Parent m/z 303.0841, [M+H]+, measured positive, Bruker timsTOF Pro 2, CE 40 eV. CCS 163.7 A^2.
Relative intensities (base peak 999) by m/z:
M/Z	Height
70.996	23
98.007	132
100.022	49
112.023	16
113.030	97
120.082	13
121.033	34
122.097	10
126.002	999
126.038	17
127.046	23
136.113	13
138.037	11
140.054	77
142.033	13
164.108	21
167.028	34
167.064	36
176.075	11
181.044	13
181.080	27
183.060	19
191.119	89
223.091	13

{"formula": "C12H18N2O3S2", "smiles": "Cc1ncsc1C(=O)N(C(C)CS(C)(=O)=O)C1CC1"}
